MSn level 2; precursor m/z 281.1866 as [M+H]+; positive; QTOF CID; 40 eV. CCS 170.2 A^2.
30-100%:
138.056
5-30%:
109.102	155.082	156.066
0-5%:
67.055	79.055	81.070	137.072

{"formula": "C15H24N2O3", "smiles": "CC(C)c1cc(C(=O)NC2CCCCCC2CO)no1", "name": "N-[2-(hydroxymethyl)cycloheptyl]-5-(propan-2-yl)-1,2-oxazole-3-carboxamide"}
